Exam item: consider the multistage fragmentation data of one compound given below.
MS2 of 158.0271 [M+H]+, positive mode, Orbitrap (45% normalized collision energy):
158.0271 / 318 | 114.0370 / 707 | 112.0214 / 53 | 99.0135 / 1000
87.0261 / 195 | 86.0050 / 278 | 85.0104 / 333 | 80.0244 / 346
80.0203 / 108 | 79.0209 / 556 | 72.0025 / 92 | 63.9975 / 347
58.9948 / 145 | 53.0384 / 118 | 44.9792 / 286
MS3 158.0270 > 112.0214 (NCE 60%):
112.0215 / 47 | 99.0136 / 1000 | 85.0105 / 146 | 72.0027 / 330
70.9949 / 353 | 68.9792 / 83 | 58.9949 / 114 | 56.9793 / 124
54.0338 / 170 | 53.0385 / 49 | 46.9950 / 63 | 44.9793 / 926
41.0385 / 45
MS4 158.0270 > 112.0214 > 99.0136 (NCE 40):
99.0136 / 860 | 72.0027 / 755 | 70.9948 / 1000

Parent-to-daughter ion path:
C6H8NO2S+ -(CH2O2)-> C5H6NS+ -(CH)-> C4H5NS+
formula: C6H7NO2S
smiles: CCc1ncsc1C(=O)O
